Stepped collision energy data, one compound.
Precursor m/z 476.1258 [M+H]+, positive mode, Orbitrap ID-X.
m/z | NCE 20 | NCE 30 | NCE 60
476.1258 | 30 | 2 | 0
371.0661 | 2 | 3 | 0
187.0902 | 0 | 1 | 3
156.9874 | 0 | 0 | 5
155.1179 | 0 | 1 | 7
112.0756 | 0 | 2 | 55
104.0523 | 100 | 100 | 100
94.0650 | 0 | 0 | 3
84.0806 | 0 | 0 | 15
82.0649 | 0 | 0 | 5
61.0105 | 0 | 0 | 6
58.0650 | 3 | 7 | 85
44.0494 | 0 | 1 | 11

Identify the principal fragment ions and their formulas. 112.0756 C6H10NO+; 104.0523 C4H10NS+; 84.0806 C5H10N+; 58.0650 C3H8N+; 44.0494 C2H6N+. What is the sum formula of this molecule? C20H30ClN3O2S3. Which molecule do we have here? 6H05. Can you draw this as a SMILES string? CN(C)CCSSCCNC(=O)C1CCN(C(=O)CSc2ccc(Cl)cc2)CC1.
